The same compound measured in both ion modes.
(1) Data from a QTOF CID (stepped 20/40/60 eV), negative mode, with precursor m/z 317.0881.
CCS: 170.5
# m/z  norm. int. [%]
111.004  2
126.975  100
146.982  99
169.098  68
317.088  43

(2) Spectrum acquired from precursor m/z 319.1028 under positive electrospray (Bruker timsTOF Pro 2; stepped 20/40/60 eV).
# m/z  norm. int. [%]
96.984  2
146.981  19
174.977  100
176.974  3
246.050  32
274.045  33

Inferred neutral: 318.0954 from 317.0881 as [M-H]-, 318.0955 from 319.1028 as [M+H]+
formula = C14H17ClF2N2O2
fragments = from the [M+H]+ precursor, 274.045 C12H11ClF2NO2+, 246.050 C11H11ClF2NO+, 174.977 C7H2ClF2O+, 146.981 C6H2ClF2+
smiles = C(C)NC(=O)C(C)(C)CNC(=O)c1cc(F)c(Cl)cc1F
name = 3-[(4-chloro-2,5-difluorophenyl)formamido]-N-ethyl-2,2-dimethylpropanamide
